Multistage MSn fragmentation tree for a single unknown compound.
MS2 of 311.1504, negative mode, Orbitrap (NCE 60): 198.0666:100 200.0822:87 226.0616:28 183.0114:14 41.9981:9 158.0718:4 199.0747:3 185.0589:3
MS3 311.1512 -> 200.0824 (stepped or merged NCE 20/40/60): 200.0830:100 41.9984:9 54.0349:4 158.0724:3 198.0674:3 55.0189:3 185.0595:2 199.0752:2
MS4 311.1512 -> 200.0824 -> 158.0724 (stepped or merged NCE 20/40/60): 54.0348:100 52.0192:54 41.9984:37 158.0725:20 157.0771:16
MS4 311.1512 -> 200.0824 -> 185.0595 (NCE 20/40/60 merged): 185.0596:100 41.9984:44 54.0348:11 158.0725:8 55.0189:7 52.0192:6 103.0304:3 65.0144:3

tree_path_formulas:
C17H19N4O2- -(C6H9NO)-> C11H10N3O- -(C2H2O)-> C9H8N3-
C17H19N4O2- -(C6H9NO)-> C11H10N3O- -(CH3)-> C10H7N3O-
In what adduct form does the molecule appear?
[M-H]-
Neutral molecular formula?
C17H20N4O2
Proposed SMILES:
Cc1nc(-c2cccnc2)[nH]c(=O)c1CC(=O)NC(C)C1CC1
